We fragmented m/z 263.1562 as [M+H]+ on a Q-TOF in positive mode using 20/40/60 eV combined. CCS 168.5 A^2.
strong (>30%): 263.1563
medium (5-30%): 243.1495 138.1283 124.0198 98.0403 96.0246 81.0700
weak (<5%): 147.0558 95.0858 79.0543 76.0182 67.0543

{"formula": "C15H19FN2O", "smiles": "C1CCCC2(C1)CCN(C(=O)c1ccncc1F)C2"}
